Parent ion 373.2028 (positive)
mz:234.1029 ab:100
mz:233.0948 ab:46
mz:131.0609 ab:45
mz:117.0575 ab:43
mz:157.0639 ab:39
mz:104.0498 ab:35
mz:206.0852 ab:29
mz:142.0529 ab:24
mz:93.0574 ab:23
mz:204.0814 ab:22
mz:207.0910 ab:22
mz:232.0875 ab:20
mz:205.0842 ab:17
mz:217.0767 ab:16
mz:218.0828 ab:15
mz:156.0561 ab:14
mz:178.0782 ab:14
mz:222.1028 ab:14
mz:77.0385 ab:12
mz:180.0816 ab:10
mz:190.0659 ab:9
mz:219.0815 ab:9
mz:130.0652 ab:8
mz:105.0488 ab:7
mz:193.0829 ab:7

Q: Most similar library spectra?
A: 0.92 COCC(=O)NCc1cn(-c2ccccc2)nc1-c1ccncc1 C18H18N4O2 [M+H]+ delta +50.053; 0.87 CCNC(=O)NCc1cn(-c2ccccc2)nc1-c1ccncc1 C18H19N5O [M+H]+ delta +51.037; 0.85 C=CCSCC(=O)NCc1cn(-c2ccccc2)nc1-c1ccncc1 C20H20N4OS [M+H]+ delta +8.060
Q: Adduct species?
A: [M+H]+
Q: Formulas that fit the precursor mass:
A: C23H24N4O (+1.4 ppm), C13H22F2N10O (+2.4 ppm), C22H29ClN2O (-3.5 ppm), C17H29ClN4O3 (+7.3 ppm), C16H29N4O4P (+7.7 ppm); 60 CHNOPSFCl formulas within 10 ppm
Q: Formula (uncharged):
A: C23H24N4O
Q: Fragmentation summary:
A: 234.1029 C15H12N3+; 117.0575 C8H7N+; 104.0498 C7H6N+
Q: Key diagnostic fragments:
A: 77.0385 = phenyl
Q: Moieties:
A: amide; benzene ring; pyridine; pyrazole
Q: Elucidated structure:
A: O=C(C=C1CCCCC1)NCc1cn(-c2ccccc2)nc1-c1ccncc1
Q: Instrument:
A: Bruker timsTOF Pro 2
Q: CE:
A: 60 eV
Q: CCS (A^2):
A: 204.3
